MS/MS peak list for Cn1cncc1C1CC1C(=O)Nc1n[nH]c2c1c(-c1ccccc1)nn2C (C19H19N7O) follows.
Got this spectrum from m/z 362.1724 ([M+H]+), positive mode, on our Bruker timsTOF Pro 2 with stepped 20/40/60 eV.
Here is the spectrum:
strong (>30%): 107.061 [C6H7N2+] 121.076 [C7H9N2+] 122.084 [C7H10N2+] 362.173 [C19H20N7O+]
medium (5-30%): 80.050 [C5H6N+] 81.045 [C4H5N2+] 81.058 94.062 148.087 [C8H10N3+] 166.098 [C8H12N3O+]
weak (<5%): 149.071 [C8H9N2O+] 164.082 [C8H10N3O+] 165.090
Collision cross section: 191.3
